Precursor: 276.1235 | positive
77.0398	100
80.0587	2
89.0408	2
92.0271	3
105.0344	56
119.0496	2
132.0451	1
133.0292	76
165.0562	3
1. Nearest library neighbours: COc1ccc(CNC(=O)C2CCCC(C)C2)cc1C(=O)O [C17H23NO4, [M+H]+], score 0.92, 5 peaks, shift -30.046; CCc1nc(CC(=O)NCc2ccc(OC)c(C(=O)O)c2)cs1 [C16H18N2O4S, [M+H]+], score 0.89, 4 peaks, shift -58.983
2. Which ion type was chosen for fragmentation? [M+H]+
3. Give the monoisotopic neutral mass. 275.1158
4. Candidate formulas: C7H19ClFN5O3 (+0.6 ppm), C15H17NO4 (+1.7 ppm), C8H14F5N5 (-2.6 ppm), C9H19F2NO6 (-6.6 ppm); 18 CHNOPSFCl formulas within 10 ppm
5. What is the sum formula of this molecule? C15H17NO4
6. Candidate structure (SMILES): COc1ccc(CNC(=O)C2CC=CC2)cc1C(=O)O
7. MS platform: Bruker timsTOF Pro 2
8. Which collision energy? 60 eV
